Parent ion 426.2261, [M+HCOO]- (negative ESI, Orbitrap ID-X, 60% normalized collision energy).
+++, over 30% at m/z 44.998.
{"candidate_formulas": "C20H27N7O (+0.5 ppm), C12H28F5N7O (+0.9 ppm), C19H31F4NO2 (-3.1 ppm); 21 CHNOPSFCl formulas within 5 ppm", "formula": "C20H27N7O", "precursor_ion": "C21H28N7O3-", "groups": "amide; pyridine; piperidine; pyrazole", "smiles": "Cc1nc2c(c(C)nn2C)c(C)c1CC(=O)N1CCCC(Cn2ccnn2)C1"}
